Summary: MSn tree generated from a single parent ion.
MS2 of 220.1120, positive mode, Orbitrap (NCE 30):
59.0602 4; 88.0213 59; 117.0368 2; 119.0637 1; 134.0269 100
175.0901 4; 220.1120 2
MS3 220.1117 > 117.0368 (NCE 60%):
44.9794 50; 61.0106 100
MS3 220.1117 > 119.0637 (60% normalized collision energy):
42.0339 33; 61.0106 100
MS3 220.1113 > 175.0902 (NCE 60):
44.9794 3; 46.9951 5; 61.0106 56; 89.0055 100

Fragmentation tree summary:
C8H18N3O2S+ -(C3H9N3O)-> C5H9OS+
C8H18N3O2S+ -(C4H7NO2)-> C4H11N2S+
C8H18N3O2S+ -(CH3NO)-> C7H15N2OS+
1. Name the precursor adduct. [M+H]+
2. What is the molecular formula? C8H17N3O2S
3. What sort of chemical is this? Organic acids and derivatives > Carboxylic acids and derivatives
4. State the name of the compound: (2S)-2-amino-4-[2-(ethanimidoylamino)ethylsulfanyl]butanoic acid
5. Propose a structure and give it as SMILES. CC(N)=NCCSCCC(N)C(=O)O
